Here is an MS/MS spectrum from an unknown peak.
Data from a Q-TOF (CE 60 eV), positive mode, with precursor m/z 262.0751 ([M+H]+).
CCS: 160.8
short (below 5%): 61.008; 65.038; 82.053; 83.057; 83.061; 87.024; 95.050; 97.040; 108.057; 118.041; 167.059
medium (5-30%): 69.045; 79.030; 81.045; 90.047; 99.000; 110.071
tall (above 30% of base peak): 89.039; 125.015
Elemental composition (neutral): C13H12ClN3O. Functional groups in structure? amide, benzene ring, aryl chloride. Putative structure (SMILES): CN(C(=O)Cc1cccc(Cl)c1)c1cnccn1.
